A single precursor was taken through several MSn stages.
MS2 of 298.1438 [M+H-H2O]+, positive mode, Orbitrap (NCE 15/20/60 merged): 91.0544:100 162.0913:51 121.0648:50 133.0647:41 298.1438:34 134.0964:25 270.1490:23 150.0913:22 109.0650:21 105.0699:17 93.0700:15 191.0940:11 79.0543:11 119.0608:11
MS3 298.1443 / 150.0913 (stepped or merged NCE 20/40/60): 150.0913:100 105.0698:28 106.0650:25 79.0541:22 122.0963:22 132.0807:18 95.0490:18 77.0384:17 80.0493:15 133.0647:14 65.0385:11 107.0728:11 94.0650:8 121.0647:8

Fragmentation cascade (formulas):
C18H20NO3+, minus C9H8O2 gives C9H12NO+
1. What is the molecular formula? C18H21NO4
2. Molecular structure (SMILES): c1(C)ccccc1OCC(=O)NCC(O)(c1ccco1)C1CC1
